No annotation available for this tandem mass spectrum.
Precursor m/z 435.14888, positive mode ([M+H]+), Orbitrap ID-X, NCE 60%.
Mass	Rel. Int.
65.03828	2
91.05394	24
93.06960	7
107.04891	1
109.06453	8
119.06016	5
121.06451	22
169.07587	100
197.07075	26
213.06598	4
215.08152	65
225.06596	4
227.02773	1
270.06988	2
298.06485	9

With [M+H]+ as the ion type, we get M = 435.14888 - 1.0073 = 434.1416.
Formula: C23H22N4O3S, +0.8 ppm, RDBE 15 (one of 115 candidates at 5 ppm).
Here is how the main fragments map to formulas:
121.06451 C8H9O+, loss of C15H14N4O2S
109.06453 C7H9O+, loss of C16H14N4O2S
93.06960 C7H9+, loss of C16H14N4O3S
91.05394 C7H7+, loss of C16H16N4O3S; benzyl/tropylium
We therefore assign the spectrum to COc1ccccc1CNC(=O)CSc1nc2c(-c3ccccc3)c[nH]c2c(=O)n1C, a compound of formula C23H22N4O3S.
